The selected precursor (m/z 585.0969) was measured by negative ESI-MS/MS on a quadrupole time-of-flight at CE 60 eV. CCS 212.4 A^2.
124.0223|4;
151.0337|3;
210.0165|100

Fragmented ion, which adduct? [2M-H]-
What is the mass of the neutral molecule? 293.0517
Assigned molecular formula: C10H11N7S2
MS2 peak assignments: 210.0165 C8H8N3S2-
Substructure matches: thioether; thiophene; pyrimidine
In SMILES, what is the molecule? Cc1sc2nc(SCc3nnn[nH]3)nc(N)c2c1C
Common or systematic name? 5,6-dimethyl-2-{[(1H-1,2,3,4-tetrazol-5-yl)methyl]sulfanyl}thieno[2,3-d]pyrimidin-4-amine
